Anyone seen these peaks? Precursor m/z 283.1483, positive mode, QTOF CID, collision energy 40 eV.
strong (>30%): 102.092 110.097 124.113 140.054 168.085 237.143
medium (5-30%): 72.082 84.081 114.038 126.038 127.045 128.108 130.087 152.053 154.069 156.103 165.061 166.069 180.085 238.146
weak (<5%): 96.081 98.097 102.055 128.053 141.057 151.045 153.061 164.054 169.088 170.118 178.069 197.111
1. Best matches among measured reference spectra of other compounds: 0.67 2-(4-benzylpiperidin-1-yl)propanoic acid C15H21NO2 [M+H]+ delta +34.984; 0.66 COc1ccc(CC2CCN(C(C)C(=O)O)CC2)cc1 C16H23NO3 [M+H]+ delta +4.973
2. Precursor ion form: [M+H]+
3. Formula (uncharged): C14H22N2O2S
4. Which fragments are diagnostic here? 84.081 = tetrahydropyridinium (piperidine type)
5. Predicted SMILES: c1(C2CCCN(C(CC)C(=O)O)C2)nc(C)c(C)s1
6. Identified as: 2-[3-(4,5-dimethyl-1,3-thiazol-2-yl)piperidin-1-yl]butanoic acid
